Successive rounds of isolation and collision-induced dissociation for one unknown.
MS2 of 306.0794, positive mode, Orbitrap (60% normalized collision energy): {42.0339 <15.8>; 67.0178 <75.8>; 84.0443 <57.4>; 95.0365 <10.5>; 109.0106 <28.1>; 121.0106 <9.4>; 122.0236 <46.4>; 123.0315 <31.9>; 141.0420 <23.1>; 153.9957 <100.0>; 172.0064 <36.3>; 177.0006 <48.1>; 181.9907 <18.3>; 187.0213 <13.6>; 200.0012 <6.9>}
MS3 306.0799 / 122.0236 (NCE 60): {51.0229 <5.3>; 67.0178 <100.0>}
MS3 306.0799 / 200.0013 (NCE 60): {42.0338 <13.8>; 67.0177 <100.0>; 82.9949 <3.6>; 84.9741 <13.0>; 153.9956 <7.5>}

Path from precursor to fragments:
C15H16NO4S+, minus C9H12O2S gives C6H4NO2+
C15H16NO4S+, minus C8H10 gives C7H6NO4S+
Adduct:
[M+H]+
Suggest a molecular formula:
C15H15NO4S
What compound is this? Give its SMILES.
CCOC(=O)c1c(C)[nH]c(=O)c(Sc2ccccc2)c1O
